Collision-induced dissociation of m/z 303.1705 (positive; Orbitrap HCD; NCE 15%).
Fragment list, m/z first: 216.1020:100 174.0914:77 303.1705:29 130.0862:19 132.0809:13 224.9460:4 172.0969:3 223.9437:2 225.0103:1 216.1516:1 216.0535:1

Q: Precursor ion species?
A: [M+H]+
Q: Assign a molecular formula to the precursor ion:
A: C17H23N2O3+
Q: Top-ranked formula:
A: C17H22N2O3
Q: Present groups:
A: amide, alcohol, benzene ring
Q: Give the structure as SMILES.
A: CC(=O)N1CCc2ccccc2C1CC(=O)N1CC(C)(O)C1
